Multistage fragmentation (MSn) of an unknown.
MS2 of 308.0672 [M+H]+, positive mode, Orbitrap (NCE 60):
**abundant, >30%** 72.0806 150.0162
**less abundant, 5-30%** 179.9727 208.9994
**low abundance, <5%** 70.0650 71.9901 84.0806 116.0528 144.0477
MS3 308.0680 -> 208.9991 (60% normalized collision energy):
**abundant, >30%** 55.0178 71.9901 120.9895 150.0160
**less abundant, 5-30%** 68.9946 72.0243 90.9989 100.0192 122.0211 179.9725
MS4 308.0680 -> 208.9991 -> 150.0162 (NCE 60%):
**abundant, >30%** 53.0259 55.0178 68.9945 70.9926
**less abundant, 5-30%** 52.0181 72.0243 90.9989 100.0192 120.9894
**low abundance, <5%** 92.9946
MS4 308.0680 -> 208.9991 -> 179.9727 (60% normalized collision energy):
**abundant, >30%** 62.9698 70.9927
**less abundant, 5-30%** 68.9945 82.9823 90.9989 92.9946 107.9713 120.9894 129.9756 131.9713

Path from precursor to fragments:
C11H13F3N3O2S+ -(C5H9NO)-> C6H4F3N2OS+ -(CHNS)-> C5H3F3NO+
C11H13F3N3O2S+ -(C5H9NO)-> C6H4F3N2OS+ -(CH3N)-> C5HF3NOS+
formula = C11H12F3N3O2S
smiles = O=C(CSc1nc(=O)cc(C(F)(F)F)[nH]1)N1CCCC1
